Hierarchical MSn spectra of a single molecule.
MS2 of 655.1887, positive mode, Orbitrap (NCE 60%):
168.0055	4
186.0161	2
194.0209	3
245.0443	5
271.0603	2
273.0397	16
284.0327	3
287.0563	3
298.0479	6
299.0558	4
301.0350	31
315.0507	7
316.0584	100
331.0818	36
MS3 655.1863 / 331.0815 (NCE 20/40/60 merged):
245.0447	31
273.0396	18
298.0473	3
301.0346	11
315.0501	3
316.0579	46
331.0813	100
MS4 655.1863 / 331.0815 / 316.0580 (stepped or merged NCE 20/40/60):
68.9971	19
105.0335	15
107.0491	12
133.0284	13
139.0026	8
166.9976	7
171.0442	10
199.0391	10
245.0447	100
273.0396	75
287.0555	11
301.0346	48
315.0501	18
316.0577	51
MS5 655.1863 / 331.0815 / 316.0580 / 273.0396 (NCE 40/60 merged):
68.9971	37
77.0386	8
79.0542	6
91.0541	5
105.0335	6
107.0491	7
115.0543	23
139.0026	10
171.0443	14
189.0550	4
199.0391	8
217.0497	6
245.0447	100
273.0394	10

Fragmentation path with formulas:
C29H35O17+, minus C12H20O10 gives C17H15O7+, minus CH3 gives C16H12O7+, minus C2H3O gives C14H9O6+
1. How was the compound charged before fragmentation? [M+H]+
2. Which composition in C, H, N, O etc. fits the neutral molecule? C29H34O17
3. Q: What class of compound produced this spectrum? Phenylpropanoids and polyketides > Isoflavonoids > Isoflavonoid O-glycosides
4. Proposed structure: COc1cc2occ(-c3ccc(OC4OC(COC5OC(CO)C(O)C(O)C5O)C(O)C(O)C4O)c(O)c3)c(=O)c2c(OC)c1O
